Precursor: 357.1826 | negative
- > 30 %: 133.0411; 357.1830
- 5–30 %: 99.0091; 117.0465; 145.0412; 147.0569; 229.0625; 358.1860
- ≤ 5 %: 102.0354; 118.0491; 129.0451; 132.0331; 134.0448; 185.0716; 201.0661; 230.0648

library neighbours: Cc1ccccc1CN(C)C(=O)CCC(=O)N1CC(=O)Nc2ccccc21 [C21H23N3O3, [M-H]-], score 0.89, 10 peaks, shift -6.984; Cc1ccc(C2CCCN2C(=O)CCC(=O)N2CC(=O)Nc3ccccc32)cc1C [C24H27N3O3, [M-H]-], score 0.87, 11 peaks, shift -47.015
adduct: [M-H]-
formula: C20H26N2O4
smiles: O=C1CN(C(=O)CCC(=O)OC2CCCCCCC2)c2ccccc2N1
instrument: Bruker timsTOF Pro 2
collision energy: stepped 20/40/60 eV
ccs: 181.7
